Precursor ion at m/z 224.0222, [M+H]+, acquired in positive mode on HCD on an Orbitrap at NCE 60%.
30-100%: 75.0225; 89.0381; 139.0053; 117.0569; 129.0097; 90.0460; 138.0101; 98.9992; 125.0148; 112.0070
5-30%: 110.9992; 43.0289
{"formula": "C9H6ClN3O2", "smiles": "O=C(O)c1cnnn1-c1ccccc1Cl"}
